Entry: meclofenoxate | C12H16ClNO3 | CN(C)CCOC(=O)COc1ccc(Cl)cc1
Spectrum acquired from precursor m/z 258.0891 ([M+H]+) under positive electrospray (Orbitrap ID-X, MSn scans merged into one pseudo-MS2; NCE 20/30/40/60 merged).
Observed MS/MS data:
strong (>30%): 72.0805 86.0361 213.0312 258.0887
medium (5-30%): 42.0101 42.0340 44.0495 51.0229 58.0651 70.0651 77.0384 78.0463 95.0491 131.0938 141.0101 178.0624
